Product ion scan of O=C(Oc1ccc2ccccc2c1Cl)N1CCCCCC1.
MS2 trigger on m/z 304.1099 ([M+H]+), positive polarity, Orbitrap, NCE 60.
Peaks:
126.0909 10 C7H12NO+
98.0960 17 C6H12N+
83.0851 18 C6H11+
81.0694 4 C6H9+
70.0647 4 C4H8N+
55.0539 100 C4H7+
